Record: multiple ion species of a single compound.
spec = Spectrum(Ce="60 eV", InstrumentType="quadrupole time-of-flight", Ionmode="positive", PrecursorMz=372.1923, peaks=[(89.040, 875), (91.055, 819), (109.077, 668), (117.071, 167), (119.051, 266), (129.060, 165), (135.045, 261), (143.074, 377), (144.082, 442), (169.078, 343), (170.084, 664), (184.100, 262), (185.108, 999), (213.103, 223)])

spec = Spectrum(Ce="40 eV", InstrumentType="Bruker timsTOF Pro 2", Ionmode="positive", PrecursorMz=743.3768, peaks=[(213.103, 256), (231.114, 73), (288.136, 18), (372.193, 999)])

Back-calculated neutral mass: 371.1850 from 372.1923 as [M+H]+, 371.1848 from 743.3768 as [2M+H]+.
formula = C20H25N3O4
fragments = from the [2M+H]+ precursor, 372.193 C20H26N3O4+; 213.103 C13H13N2O+
name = 2-(1-{3-[(3,5-dimethyl-1H-pyrazol-1-yl)methyl]phenyl}-N-(oxan-4-yl)formamido)acetic acid
smiles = Cc1cc(C)n(Cc2cccc(C(=O)N(CC(=O)O)C3CCOCC3)c2)n1
